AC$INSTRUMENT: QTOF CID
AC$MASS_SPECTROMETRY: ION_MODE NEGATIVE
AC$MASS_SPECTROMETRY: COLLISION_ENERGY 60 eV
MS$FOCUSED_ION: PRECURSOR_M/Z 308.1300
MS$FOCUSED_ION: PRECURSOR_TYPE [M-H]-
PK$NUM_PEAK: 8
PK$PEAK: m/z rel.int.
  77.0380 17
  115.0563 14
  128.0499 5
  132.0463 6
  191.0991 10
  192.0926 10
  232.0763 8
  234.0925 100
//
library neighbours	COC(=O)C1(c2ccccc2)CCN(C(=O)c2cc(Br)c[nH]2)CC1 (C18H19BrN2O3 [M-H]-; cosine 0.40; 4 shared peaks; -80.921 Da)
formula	C19H19NO3
fragments	234.0925 C16H12NO-, 115.0563 C9H7-, 77.0380 C6H5-
smiles	CCC1c2ccccc2CCN1C(=O)c1cccc(C(=O)O)c1
name	3-(1-ethyl-1,2,3,4-tetrahydroisoquinoline-2-carbonyl)benzoic acid
